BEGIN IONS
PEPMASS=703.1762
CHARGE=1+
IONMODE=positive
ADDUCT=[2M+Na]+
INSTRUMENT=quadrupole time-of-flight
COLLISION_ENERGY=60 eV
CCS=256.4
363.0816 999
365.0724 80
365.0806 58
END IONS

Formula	C15H20N2O3S2
